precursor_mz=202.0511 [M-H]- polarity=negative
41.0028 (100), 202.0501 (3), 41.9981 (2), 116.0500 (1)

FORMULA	C11H9NO3
PRECURSOR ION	C11H8NO3-
RDBE	8
SMILES	Cc1ccc(-c2cc(C(=O)O)on2)cc1
INSTRUMENT	Orbitrap ID-X
COLLISION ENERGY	NCE 20%
